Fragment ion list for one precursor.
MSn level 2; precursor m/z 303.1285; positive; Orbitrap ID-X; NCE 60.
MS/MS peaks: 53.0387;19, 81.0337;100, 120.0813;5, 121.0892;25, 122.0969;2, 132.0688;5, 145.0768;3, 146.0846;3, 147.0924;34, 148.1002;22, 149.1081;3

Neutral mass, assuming [M+H]+: 303.1285 - 1.0073 = 302.1212 Da.
Mass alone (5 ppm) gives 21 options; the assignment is C15H18N4OS, error +3.6 ppm, RDBE 9.
Proposed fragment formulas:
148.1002 C9H12N2+, loss of C6H7N2OS
147.0924 C9H11N2+, loss of C6H8N2OS
132.0688 C8H8N2+, loss of C7H11N2OS
121.0892 C8H11N+, loss of C7H8N3OS
120.0813 C8H10N+, loss of C7H9N3OS
81.0337 C5H5O+, loss of C10H14N4S
53.0387 C4H5+, loss of C11H14N4OS
Substructures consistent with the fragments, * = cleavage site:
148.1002 *N=Cc1ccc(N(C)C)cc1
147.0924 *N=Cc1ccc(N(C)C)cc1
121.0892 *c1ccc(N(C)C)cc1
120.0813 *c1ccc(N(C)C)cc1
Formula C15H18N4OS - structure CN(C)c1ccc(C=NNC(=S)NCc2ccco2)cc1.
